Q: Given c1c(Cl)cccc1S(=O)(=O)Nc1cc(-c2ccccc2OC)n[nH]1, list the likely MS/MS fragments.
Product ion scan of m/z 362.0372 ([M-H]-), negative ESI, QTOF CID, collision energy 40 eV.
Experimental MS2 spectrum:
productMz = { 111.0009,117.0350,126.9951,172.0517,174.9624,282.0432,346.0070,347.0128 };
height = { 53,3,7,5,100,3,6,6 };
